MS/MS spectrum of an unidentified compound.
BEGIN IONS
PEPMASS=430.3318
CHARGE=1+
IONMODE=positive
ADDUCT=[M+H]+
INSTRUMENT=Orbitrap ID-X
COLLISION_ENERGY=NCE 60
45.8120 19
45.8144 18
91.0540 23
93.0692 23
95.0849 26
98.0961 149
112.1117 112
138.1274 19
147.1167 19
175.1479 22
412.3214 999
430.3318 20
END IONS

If [M+H]+ is correct, the neutral compound is 430.3318 - 1.0073 = 429.3245 Da.
Filtering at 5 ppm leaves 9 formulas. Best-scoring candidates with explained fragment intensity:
C27H43NO3 +0.5 ppm, 94%
C20H43N7OS -1.1 ppm, 94%
C21H44N5O2P +2.9 ppm, 94%
C20H40FN7O2 +4.1 ppm, 96%
Fragment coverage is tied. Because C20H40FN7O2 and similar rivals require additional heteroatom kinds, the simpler C27H43NO3 is chosen (+0.5 ppm; RDBE 7).
MS2 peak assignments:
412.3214 C27H42NO2+, loss of water (H2O)
112.1117 C7H14N+, loss of C20H30O3
98.0961 C6H12N+, loss of C21H32O3
Result: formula C27H43NO3, SMILES CC1CCC2N(C1)CC1C3CC4C(CC(=O)C5CC(O)CCC54C)C3CCC1C2(C)O
Class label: Steroids and steroid derivatives / Steroidal alkaloids
